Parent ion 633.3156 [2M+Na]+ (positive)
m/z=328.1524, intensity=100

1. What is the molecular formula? C17H23NO4
2. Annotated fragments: 328.1524 C17H23NNaO4+
3. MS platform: Bruker timsTOF Pro 2
4. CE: 20/40/60 eV combined
5. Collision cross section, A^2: 254.2
